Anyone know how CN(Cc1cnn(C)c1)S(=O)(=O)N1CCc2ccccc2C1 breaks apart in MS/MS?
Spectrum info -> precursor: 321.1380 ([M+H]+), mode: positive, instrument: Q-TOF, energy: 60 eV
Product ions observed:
strong (>30%): 124.0875 95.0607 117.0578
medium (5-30%): 132.0814 83.0611 110.0718 97.0763 130.0659 105.0705 115.0545 131.0735
weak (<5%): 103.0547 79.0542 80.0495
CCS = 177.7
